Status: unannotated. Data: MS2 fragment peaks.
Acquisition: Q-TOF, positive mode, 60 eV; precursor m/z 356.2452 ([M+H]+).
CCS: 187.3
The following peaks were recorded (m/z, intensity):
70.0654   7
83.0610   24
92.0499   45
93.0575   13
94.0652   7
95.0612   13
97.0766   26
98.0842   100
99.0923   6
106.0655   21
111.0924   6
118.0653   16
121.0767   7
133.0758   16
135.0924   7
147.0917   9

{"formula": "C20H29N5O", "smiles": "c1ccc(CN2CCN(CC3CCCOC3c3ccnn3C)CC2)nc1"}
